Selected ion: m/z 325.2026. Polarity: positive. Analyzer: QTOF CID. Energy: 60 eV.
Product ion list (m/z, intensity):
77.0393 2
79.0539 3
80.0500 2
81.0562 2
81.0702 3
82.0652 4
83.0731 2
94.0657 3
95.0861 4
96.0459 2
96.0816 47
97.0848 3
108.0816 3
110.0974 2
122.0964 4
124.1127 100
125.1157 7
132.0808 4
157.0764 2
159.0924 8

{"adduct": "[M+H]+", "formula": "C19H24N4O", "groups": "tertiary amine; pyridine; piperidine", "smiles": "c1cc2c(c(-c3noc(C45CCCN(CCC4)C5)n3)n1)CCCC2", "name": "1-(5-{1-azabicyclo[3.3.1]nonan-5-yl}-1,2,4-oxadiazol-3-yl)-5,6,7,8-tetrahydroisoquinoline"}
